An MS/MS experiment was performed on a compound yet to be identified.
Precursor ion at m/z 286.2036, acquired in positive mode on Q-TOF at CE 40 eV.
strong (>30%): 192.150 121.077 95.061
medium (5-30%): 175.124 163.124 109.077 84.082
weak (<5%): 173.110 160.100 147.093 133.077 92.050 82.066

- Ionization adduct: [M+H]+
- Monoisotopic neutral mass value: 285.1953
- Formula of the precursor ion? C16H24N5+
- What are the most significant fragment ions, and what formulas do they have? 192.150 C11H18N3+, 175.124 C11H15N2+, 163.124 C10H15N2+, 121.077 C7H9N2+, 109.077 C6H9N2+, 95.061 C5H7N2+, 84.082 C5H10N+
- Can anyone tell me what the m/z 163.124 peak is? C10H15N2+
- The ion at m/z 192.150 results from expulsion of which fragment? C5H6N2
- So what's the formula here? C16H23N5
- Degree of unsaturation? 8
- Can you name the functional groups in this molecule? tertiary amine; aniline nitrogen; pyridine; pyrrolidine; pyrazole
- Assigned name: 4-methyl-N-({1-[(3-methyl-1H-pyrazol-4-yl)methyl]pyrrolidin-3-yl}methyl)pyridin-2-amine
- Structure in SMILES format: Cc1ccnc(NCC2CCN(Cc3c[nH]nc3C)C2)c1
